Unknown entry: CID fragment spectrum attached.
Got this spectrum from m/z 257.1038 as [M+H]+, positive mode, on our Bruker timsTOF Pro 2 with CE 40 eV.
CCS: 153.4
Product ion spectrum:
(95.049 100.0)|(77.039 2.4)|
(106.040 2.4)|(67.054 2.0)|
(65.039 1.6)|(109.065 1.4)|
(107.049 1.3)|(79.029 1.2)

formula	C13H12N4O2
smiles	c1(C)ccc(CCc2nc(-c3cnccn3)no2)o1
